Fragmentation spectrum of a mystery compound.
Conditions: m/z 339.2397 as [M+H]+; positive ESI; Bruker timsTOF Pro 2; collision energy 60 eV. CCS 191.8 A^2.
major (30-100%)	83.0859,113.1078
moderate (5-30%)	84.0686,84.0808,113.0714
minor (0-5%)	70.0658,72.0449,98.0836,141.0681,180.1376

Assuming [M+H]+, subtracting the adduct gives 339.2397 - 1.0073 = 338.2324 Da for the neutral.
Taking C17H30N4O3 from the 18 candidates at 10 ppm (+1.9 ppm error, RDBE 5).
Candidate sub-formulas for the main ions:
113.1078 C6H13N2+, loss of C11H18N2O3
113.0714 C5H9N2O+, loss of C12H22N2O2
84.0808 C5H10N+, loss of C12H21N3O3
84.0686 C4H8N2+, loss of C13H23N2O3
83.0859 C6H11+, loss of C11H20N4O3
70.0658 C4H8N+, loss of C13H23N3O3
Assign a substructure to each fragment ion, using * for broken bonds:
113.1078 *C(C)N1CCN(*)CC1
113.0714 *C(=O)N1CCN(*)CC1
84.0686 *N1CCN(*)CC1
83.0859 *C1CCCCC1
The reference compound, CCNC(=O)NC(=O)C(C)N1CCN(C(=O)C2CCCCC2)CC1, has the formula C17H30N4O3.
